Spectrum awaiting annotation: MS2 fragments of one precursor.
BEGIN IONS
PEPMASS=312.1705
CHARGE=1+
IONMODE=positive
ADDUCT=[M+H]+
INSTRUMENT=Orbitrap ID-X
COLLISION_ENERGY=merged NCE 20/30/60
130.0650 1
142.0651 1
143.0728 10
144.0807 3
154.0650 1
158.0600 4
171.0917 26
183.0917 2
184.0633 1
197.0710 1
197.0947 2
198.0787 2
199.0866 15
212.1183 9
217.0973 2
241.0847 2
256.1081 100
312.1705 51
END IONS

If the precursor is [M+H]+, then M = 312.1705 - 1.0073 = 311.1632 Da.
Within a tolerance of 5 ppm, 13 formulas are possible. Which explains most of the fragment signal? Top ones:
C18H21N3O2 -0.5 ppm, 100%
C8H19F2N9O2 +0.8 ppm, 92%
C9H23FN7O2P -0.8 ppm, 96%
C18H21N3O2 explains the most fragment signal, so it is taken as the formula (-0.5 ppm, 10 rings plus double bonds).
How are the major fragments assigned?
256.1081 C14H14N3O2+, loss of butene (C4H8)
212.1183 C13H14N3+, loss of C5H8O2
Fragment-to-structure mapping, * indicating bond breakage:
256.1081 *n1cc2c(c1-c1ccccc1)c(=O)n(C)c(=O)n2C
The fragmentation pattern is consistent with n1(C)c(=O)c2c(-c3ccccc3)n(C(C)(C)C)cc2n(C)c1=O, formula C18H21N3O2.
